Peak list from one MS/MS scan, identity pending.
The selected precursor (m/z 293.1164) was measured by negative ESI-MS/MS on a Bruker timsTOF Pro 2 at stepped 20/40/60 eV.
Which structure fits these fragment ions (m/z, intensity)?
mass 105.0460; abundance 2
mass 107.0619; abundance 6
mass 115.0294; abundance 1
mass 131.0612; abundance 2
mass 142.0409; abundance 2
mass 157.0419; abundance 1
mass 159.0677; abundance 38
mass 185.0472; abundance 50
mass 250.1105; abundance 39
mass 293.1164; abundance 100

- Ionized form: [M-H]-
- Formula: C15H14N6O
- Connectivity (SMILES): O=C(Nc1cccc(-c2nnc[nH]2)c1)c1n[nH]c2c1CCC2
